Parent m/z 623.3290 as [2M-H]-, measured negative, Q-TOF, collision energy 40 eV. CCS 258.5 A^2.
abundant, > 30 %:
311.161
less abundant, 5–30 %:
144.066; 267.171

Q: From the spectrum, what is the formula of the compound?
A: C15H24N2O5
Q: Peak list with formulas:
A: 311.161 C15H23N2O5-, 267.171 C14H23N2O3-, 144.066 C6H10NO3-
Q: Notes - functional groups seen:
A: carboxylic acid; amide; lactam; morpholine
Q: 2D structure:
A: O=C(O)CC1COCCN1C(=O)CN1CCCCCCC1=O
